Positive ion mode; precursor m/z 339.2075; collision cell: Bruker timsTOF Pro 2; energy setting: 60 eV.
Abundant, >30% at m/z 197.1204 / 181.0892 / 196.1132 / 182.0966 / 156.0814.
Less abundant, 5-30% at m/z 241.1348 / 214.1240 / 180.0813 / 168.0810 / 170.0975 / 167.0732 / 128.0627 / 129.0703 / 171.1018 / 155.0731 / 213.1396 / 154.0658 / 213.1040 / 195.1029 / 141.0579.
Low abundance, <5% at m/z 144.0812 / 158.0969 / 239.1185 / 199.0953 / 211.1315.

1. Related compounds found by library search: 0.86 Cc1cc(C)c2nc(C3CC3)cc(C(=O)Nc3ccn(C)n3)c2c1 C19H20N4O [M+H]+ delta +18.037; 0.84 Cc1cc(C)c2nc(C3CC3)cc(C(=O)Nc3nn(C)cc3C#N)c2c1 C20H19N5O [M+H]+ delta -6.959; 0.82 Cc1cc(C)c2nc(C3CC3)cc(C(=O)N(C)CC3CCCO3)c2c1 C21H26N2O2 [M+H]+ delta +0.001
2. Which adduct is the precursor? [M+H]+
3. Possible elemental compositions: C16H29F3N2S (-0.4 ppm), C21H26N2O2 (+2.4 ppm), C15H28F2N2O4 (-4.4 ppm), C15H31ClN2O4 (+8.8 ppm), C11H30N8S2 (-9.6 ppm); 30 CHNOPSFCl formulas within 10 ppm
4. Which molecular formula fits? C21H26N2O2
5. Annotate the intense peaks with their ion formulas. 241.1348 C15H17N2O+, 197.1204 C14H15N+, 196.1132 C14H14N+, 182.0966 C13H12N+, 181.0892 C13H11N+, 180.0813 C13H10N+, 168.0810 C12H10N+, 156.0814 C11H10N+
6. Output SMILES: Cc1cc(C)c2nc(C3CC3)cc(C(=O)NCC3CCOCC3)c2c1
